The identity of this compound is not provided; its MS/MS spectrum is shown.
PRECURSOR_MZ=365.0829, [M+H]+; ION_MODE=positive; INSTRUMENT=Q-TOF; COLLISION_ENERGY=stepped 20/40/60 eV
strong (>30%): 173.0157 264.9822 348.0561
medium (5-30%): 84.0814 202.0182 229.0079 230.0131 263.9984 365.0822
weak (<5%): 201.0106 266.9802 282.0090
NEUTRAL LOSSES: H3N (ammonia) to 348.0561
FORMULA: C18H18Cl2N2O2
SMILES: NCC(NC(=O)c1c(Cl)cccc1Oc1ccccc1Cl)C1CC1
